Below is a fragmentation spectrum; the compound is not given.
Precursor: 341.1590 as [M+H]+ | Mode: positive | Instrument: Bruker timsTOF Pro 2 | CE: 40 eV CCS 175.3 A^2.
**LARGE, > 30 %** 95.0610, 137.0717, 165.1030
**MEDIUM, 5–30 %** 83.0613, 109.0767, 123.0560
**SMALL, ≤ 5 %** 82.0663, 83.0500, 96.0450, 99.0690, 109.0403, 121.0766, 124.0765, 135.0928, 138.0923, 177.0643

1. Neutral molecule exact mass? 340.1511
2. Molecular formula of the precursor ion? C16H20F3N4O+
3. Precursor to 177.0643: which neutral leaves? C9H12N2O
4. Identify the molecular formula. C16H19F3N4O
5. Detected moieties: secondary amine, pyridine, pyrazole, trifluoromethyl
6. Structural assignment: Cn1cc(C2OCCCC2NCc2ncccc2C(F)(F)F)cn1
